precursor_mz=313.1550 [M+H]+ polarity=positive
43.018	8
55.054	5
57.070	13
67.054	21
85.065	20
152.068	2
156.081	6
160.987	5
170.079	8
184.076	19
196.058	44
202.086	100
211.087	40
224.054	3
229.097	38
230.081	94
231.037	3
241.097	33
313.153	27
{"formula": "C18H20N2O3", "fragments": "241.097 C14H13N2O2+; 229.097 C13H13N2O2+; 211.087 C13H11N2O+", "diagnostic_ions": "57.070 = butyl cation", "smiles": "c1nc(C(=O)NC2CCOCC2)ccc1-c1ccccc1OC", "instrument": "Orbitrap ID-X", "collision_energy": "NCE 30%"}
